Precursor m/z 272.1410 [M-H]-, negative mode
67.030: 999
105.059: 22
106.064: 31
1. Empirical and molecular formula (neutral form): C15H19N3O2
2. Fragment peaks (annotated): 106.064 C7H8N-; 67.030 C3H3N2-
3. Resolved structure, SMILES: Cc1cc(NC(C)CCn2cccn2)cc(C(=O)O)c1
4. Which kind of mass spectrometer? Bruker timsTOF Pro 2
5. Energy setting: 60 eV
6. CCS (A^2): 171.0
